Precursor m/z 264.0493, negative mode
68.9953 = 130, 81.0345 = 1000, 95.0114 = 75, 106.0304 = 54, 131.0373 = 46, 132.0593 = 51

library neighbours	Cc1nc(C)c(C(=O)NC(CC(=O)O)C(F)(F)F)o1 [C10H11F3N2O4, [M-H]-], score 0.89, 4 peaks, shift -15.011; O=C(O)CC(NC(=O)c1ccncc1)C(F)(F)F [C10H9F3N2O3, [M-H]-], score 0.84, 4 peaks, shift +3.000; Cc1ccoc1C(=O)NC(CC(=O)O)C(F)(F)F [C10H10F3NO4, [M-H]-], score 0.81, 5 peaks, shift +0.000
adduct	[M-H]-
neutral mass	265.0562
formula	C10H10F3NO4
fragments	131.0373 C8H5NO-, 95.0114 C3H2F3-, 81.0345 C5H5O-, 68.9953 CF3-
smiles	Cc1ccc(C(=O)NC(CC(=O)O)C(F)(F)F)o1
instrument	Bruker timsTOF Pro 2
collision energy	60 eV
ccs	154.7
